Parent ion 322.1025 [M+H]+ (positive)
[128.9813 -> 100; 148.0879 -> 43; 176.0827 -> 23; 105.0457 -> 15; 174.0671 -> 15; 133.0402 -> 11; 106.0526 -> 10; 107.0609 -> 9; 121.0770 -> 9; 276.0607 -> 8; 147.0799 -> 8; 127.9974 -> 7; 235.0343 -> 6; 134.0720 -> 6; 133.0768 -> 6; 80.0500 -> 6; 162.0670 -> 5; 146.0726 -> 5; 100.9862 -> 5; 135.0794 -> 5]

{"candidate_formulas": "C9H15F4N3O5 (+1.4 ppm), C15H16FN3O2S (+1.5 ppm), C20H13F2NO (-4.0 ppm), C8H21Cl2N5O4 (-5.7 ppm), C8H17F2N3O8 (-9.8 ppm); 62 CHNOPSFCl formulas within 10 ppm", "formula": "C15H16FN3O2S", "precursor_ion": "C15H17FN3O2S+", "name": "3-fluoro-N-[2-methyl-6-(morpholin-4-yl)pyridin-3-yl]thiophene-2-carboxamide", "smiles": "Cc1nc(N2CCOCC2)ccc1NC(=O)c1sccc1F", "instrument": "Bruker timsTOF Pro 2", "collision_energy": "60 eV", "ccs": "176.8"}
